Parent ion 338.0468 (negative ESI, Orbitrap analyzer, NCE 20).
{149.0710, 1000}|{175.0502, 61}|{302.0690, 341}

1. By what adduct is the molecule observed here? [M+Cl]-
2. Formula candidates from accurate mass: C15H14ClN3O2 (-0.2 ppm), C14H14N3O3P (+0.4 ppm), C12H18Cl2F3N (+1.8 ppm), C10H14ClF4N3O (+4.1 ppm); 22 CHNOPSFCl formulas within 5 ppm
3. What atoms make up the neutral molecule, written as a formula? C15H14ClN3O2
4. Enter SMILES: Cc1ccccc1C(=O)NNC(=O)Nc1ccc(Cl)cc1
